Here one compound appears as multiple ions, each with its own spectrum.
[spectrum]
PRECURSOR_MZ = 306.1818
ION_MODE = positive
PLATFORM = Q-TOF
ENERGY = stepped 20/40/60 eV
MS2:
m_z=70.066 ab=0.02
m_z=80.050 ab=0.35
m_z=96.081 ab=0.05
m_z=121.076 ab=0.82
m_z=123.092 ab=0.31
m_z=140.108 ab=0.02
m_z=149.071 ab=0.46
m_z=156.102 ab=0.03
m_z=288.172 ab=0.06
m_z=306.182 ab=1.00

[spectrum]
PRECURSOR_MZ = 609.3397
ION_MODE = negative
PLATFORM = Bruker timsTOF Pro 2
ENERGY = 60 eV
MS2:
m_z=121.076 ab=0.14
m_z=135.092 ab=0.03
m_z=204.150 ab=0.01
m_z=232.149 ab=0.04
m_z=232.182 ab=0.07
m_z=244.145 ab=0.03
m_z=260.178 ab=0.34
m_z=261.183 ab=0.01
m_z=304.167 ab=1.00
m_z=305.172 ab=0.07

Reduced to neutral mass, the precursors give 305.1745 from 306.1818 as [M+H]+, 305.1735 from 609.3397 as [2M-H]-.
1. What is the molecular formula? C16H23N3O3
2. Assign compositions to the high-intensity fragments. from the [2M-H]- precursor, 304.167 C16H22N3O3-, 260.178 C15H22N3O-, 244.145 C14H18N3O-, 232.182 C14H22N3-, 121.076 C7H9N2-
3. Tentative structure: C(=O)(c1nc(C)c(C)nc1C)N1CCCC(CCC(=O)O)C1
4. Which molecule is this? 3-[1-(3,5,6-trimethylpyrazine-2-carbonyl)piperidin-3-yl]propanoic acid
